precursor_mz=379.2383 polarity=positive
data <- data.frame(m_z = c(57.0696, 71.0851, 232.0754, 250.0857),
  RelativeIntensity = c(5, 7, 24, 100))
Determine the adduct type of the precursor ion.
[M+NH4]+
Formula:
C24H27NO2
Do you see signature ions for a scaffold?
57.0696 = butyl cation
Compute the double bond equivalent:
12
Write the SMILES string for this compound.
C(CC)CC(CC)COC(=O)C(C#N)=C(c1ccccc1)c1ccccc1
Which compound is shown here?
Octocrylene
MS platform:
Orbitrap ID-X
Energy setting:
20% (normalized)
